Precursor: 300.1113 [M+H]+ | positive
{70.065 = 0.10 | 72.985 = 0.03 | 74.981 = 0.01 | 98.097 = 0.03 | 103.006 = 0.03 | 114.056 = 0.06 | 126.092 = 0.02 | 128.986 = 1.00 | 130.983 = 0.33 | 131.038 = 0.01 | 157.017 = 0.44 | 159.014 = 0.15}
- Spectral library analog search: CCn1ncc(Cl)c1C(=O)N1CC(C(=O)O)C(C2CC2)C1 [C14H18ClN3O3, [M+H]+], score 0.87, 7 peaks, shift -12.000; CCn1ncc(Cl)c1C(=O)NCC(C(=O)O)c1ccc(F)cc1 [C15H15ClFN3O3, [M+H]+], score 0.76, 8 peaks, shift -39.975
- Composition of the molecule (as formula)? C13H18ClN3O3
- Major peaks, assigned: 157.017 C6H6ClN2O+; 128.986 C4H2ClN2O+; 70.065 C4H8N+
- Notes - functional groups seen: carboxylic acid, amide, pyrazole, aryl chloride
- Suggested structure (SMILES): CCn1ncc(Cl)c1C(=O)N(CC(C)C(=O)O)C1CC1
- MS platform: Bruker timsTOF Pro 2
- CE: 40 eV
- Collision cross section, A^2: 163.5
